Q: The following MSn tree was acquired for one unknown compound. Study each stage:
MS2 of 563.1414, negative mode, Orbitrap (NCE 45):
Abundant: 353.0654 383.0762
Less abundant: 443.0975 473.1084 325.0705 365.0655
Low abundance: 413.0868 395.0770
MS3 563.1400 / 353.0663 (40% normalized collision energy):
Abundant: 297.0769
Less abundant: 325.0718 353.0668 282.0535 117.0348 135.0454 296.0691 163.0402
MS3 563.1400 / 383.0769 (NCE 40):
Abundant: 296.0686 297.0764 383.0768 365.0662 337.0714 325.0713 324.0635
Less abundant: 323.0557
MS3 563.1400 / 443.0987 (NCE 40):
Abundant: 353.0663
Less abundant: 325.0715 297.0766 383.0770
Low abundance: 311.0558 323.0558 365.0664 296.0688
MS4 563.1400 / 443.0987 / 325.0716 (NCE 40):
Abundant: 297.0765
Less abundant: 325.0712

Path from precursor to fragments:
C26H27O14-, minus C7H14O7 gives C19H13O7-
C26H27O14-, minus C6H12O6 gives C20H15O8-
C26H27O14-, minus C4H8O4 gives C22H19O10-, minus C4H6O4 gives C18H13O6-
Adduct: [M-H]-
Formula: C26H28O14
Class: Flavonoids / Flavonoid glycosides
Np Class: Shikimates and Phenylpropanoids > Flavonoids > Flavones
Smiles: O=c1cc(-c2ccc(O)cc2)oc2c(C3OCC(O)C(O)C3O)c(O)c(C3OC(CO)C(O)C(O)C3O)c(O)c12
Name: Vicenin 3
Reported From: Passiflora incarnata, Vitex polygama and 41 more
